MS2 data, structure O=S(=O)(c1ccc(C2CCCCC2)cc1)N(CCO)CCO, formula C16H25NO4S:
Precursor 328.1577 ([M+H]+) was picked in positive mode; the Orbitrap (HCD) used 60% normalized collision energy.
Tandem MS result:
0-5%:
56.049,58.065,86.060,144.093,148.061
5-30%:
42.034,44.049,45.033,67.054,74.060,79.054,81.070,105.069,117.069,131.085,177.127
30-100%:
70.065,88.075,91.054
